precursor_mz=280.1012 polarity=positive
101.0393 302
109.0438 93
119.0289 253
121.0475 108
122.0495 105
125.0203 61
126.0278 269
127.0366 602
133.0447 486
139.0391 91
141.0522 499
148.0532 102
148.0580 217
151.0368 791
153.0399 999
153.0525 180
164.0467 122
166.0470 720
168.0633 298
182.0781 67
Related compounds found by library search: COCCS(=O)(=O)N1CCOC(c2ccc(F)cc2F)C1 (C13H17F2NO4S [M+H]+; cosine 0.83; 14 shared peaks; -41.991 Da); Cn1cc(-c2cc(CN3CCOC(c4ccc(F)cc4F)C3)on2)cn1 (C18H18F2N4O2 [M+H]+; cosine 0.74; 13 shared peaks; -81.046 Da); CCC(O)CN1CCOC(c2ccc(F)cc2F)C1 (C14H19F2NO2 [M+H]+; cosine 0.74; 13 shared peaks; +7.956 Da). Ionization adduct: [M+H]+. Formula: C12H11F2N5O. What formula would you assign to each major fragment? 166.0470 C9H6F2N+, 153.0399 C8H5F2N+, 151.0368 C9H5F2+. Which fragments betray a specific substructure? 109.0438 = fluorobenzyl. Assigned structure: O=C(Cn1cnnn1)N1CCc2c(F)ccc(F)c2C1. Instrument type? Bruker timsTOF Pro 2. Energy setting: 60 eV. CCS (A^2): 252.6.
